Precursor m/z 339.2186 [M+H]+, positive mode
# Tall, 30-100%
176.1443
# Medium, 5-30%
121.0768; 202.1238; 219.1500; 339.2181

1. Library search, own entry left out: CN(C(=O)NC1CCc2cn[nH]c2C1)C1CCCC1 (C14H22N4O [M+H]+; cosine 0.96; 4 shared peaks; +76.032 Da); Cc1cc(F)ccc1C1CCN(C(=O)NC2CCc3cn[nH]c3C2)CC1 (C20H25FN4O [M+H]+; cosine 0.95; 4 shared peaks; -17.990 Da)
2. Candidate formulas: C12H28ClFN8 (+1.1 ppm), C20H26N4O (+2.0 ppm), C18H36Cl2O (-8.9 ppm); 25 CHNOPSFCl formulas within 10 ppm
3. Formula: C20H26N4O
4. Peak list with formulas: 219.1500 C13H19N2O+; 176.1443 C12H18N+; 121.0768 C7H9N2+
5. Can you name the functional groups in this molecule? urea, benzene ring, piperidine, pyrazole
6. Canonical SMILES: O=C(NC1CCc2cn[nH]c2C1)N1CCC(Cc2ccccc2)CC1
7. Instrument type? Bruker timsTOF Pro 2
8. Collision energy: 20 eV
9. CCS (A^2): 178.2
